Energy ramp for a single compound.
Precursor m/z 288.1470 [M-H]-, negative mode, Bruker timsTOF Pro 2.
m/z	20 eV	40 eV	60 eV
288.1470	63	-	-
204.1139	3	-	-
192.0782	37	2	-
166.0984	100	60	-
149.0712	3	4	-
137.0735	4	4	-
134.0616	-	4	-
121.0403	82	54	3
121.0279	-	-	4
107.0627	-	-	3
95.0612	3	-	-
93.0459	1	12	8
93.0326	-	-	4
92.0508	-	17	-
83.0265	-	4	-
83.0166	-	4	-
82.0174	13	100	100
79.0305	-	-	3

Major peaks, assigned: 192.0782 C9H10N3O2-, 166.0984 C8H12N3O-, 121.0403 C6H5N2O-, 93.0459 C5H5N2-, 92.0508 C6H6N-. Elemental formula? C14H19N5O2. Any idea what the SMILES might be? Cn1nccc1CC(=O)NC1CCCC1Oc1cn[nH]c1.
